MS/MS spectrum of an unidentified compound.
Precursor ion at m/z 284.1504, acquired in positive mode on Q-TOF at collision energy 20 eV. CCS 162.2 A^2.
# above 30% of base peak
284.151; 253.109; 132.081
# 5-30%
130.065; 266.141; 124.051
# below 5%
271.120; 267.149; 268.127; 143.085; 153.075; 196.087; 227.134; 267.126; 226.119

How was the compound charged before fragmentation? [M+H]+
Calculate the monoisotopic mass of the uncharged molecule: 283.1433
Precursor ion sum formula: C15H18N5O+
Top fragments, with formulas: 253.109 C14H13N4O+; 132.081 C9H10N+; 130.065 C9H8N+
Can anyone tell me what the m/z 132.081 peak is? C9H10N+
Which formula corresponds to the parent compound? C15H17N5O
Degree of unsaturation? 10
Anyone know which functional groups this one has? amide, secondary amine, aniline nitrogen, benzene ring
Propose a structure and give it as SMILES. c1cc(NCc2ccc3c(c2)CNC3)nnc1C(=O)NC
